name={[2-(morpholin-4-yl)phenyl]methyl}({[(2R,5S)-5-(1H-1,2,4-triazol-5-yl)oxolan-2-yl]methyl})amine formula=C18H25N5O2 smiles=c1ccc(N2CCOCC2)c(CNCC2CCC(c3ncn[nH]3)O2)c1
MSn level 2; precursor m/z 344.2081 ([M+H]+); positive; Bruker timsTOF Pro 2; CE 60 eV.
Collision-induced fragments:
91.055:413 117.059:291 118.066:999 120.082:451 131.074:388 146.097:575 148.113:588 176.108:340
